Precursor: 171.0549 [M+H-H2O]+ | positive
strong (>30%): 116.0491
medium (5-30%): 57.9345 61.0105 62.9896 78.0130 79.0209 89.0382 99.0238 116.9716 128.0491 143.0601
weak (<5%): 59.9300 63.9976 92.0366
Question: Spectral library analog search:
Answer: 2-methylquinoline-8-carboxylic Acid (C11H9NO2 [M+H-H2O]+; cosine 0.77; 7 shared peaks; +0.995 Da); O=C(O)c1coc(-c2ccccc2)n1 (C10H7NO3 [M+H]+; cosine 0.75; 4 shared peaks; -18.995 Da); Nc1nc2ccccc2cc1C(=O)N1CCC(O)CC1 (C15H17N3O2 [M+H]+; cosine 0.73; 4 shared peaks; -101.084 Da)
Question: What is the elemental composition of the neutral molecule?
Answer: C10H8N2O2
Question: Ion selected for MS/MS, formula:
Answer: C10H7N2O+
Question: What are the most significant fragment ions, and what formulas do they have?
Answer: 143.0601 C9H7N2+, 128.0491 C9H6N+
Question: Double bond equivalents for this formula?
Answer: 8
Question: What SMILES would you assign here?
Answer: c1nc(-c2ccccc2)[nH]c1C(=O)O
Question: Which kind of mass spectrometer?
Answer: Orbitrap ID-X
Question: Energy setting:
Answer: 45% (normalized)
